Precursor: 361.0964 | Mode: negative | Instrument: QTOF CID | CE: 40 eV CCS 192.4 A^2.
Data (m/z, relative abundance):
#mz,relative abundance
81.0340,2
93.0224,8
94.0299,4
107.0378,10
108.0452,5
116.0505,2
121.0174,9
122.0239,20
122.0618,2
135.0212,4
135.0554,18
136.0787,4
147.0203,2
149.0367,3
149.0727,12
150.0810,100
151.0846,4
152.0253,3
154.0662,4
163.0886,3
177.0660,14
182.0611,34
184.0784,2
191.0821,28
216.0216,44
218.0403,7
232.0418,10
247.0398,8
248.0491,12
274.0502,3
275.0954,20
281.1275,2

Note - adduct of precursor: [M-H]-. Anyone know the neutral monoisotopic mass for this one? 362.1033. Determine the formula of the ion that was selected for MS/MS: C18H18ClN2O4-. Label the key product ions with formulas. 216.0216 C12H7ClNO-; 191.0821 C10H11N2O2-; 182.0611 C12H8NO-. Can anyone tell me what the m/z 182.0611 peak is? C12H8NO-. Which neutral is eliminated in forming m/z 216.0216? C6H11NO3. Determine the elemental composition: C18H19ClN2O4. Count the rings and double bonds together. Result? 10. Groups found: carboxylic acid, amide, benzene ring, pyridine, aryl chloride. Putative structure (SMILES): CC(C)C(NC(=O)c1ccc(=O)n(Cc2ccccc2Cl)c1)C(=O)O.
